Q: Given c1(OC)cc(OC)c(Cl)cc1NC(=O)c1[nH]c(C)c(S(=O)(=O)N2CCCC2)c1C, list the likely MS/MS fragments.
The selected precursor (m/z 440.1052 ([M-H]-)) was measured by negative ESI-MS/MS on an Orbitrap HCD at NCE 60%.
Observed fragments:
134.0273:3 155.9850:100 157.0197:2 171.0084:14 172.0168:2[C7H7ClNO2-] 182.9718:14 185.0140:3 197.9955:10[C8H5ClNO3-] 226.0769:4 227.0851:2 237.0661:3[C14H9N2O2-] 259.0267:3 260.0345:6 275.0586:2[C14H12ClN2O2-] 306.0784:2
